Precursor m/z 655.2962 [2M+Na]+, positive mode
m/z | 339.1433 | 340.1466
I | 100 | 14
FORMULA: C16H20N4O3
PRECURSOR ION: C32H40N8NaO6+
INSTRUMENT: Bruker timsTOF Pro 2
COLLISION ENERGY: 40 eV
CCS: 250.2
